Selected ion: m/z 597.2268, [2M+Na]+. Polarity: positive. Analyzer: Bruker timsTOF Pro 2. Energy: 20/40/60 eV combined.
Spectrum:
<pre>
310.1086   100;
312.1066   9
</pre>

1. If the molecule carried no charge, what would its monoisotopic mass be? 287.1191
2. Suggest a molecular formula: C13H21NO4S
3. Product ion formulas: 310.1086 C13H21NNaO4S+
